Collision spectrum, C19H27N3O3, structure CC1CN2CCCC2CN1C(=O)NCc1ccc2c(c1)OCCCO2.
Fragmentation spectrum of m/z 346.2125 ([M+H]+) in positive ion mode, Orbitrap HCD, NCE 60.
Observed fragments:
(141.1385,999) [C8H17N2+],(124.1119,424) [C8H14N+],(84.0805,125) [C5H10N+],(139.1229,89) [C8H15N2+],(135.0440,61) [C8H7O2+],(163.0755,60) [C10H11O2+],(96.0806,38) [C6H10N+],(72.0805,36) [C4H10N+],(70.0649,22) [C4H8N+].
